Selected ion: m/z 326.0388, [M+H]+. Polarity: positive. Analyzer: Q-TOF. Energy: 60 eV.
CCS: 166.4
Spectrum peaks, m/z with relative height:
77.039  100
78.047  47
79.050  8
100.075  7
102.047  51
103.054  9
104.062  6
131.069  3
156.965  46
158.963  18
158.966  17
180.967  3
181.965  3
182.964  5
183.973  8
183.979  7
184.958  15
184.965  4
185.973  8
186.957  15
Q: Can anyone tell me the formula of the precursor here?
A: C14H17BrNO3+
Q: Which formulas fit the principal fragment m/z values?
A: 156.965 C6H6Br+, 104.062 C8H8+, 102.047 C8H6+, 100.075 C5H10NO+, 78.047 C6H6+, 77.039 C6H5+
Q: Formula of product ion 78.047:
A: C6H6+
Q: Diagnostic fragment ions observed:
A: 77.039 = phenyl
Q: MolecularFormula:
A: C14H16BrNO3
Q: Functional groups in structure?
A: carboxylic acid, amide, benzene ring, aryl bromide
Q: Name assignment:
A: 3-(4-bromophenyl)-3-(pent-4-enamido)propanoic acid
Q: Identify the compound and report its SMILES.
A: C=CCCC(=O)NC(CC(=O)O)c1ccc(Br)cc1
